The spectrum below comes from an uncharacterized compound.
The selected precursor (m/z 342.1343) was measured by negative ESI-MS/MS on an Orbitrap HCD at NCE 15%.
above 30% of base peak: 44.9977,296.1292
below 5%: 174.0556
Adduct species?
[M+HCOO]-
Which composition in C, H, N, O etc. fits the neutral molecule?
C18H19NO3
Best-matching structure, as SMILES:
COc1cccc(CC(=O)NC2c3ccccc3CC2O)c1
